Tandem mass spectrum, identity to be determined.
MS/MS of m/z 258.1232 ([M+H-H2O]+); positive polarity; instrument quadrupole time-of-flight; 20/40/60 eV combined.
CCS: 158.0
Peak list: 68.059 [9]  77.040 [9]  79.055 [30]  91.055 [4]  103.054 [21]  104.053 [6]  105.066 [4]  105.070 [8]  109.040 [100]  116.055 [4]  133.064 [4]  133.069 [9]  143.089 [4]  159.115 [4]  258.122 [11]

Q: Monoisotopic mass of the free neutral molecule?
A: 275.1270
Q: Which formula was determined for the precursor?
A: C14H16N3O2+
Q: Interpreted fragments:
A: 109.040 C5H5N2O+, 103.054 C8H7+, 79.055 C6H7+
Q: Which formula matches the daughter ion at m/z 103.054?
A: C8H7+
Q: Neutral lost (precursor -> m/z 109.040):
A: C9H11NO
Q: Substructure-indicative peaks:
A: 77.040 = phenyl
Q: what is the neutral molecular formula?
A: C14H17N3O3
Q: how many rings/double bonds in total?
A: 8
Q: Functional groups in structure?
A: amide; alcohol; benzene ring; pyrazole
Q: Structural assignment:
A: Cn1cc(C(=O)NCC(O)COc2ccccc2)cn1
